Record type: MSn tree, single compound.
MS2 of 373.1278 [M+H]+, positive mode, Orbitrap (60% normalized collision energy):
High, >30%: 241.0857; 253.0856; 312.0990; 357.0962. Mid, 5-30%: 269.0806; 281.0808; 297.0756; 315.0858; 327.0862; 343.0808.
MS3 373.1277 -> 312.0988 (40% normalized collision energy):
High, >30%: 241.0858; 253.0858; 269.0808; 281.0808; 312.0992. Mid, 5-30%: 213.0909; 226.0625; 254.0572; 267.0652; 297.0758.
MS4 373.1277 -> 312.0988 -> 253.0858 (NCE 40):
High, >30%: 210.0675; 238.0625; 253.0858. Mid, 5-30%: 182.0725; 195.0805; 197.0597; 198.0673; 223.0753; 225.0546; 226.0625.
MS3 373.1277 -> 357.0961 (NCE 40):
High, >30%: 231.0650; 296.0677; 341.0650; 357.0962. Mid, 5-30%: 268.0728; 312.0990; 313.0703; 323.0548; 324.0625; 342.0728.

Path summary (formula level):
C20H21O7+ -(C2H5O2)-> C18H16O5+
C20H21O7+ -(CH4)-> C19H17O7+
1. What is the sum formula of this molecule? C20H20O7
2. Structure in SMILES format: COc1cc(OC)c2c(=O)c(OC)c(-c3ccc(OC)c(OC)c3)oc2c1
3. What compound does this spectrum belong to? Quercetin pentamethyl ether
4. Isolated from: Kaempferia parviflora, Melicope triphylla and 1 more
